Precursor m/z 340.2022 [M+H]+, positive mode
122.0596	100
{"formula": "C20H25N3O2", "smiles": "COc1ccc(CN2CCN(C(=O)CCc3ccccc3)CC2)cn1", "name": "1-{4-[(6-METHOXYPYRIDIN-3-YL)METHYL]PIPERAZIN-1-YL}-3-PHENYLPROPAN-1-ONE", "instrument": "Orbitrap ID-X", "collision_energy": "30% (normalized)"}
